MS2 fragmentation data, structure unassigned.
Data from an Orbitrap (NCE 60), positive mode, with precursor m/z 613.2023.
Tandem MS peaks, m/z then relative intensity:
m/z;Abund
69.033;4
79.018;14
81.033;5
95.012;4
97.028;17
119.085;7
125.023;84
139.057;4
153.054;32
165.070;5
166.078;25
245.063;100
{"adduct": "[M+NH4]+", "formula": "C31H33NO7S2", "groups": "ester, sulfonamide, benzene ring, furan", "smiles": "O=S(=O)(c1c(C)cc(C)cc1C)N(Cc1ccc(-c2cccc(S(C)(=O)=O)c2)cc1)Cc1ccc(C(=O)OCC)o1"}
